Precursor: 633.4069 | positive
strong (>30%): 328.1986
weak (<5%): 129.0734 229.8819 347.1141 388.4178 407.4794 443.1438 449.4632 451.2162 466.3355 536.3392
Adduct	[2M+Na]+
Formula	C17H27N3O2
Instrument	Bruker timsTOF Pro 2
Collision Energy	20 eV
Ccs	248.7
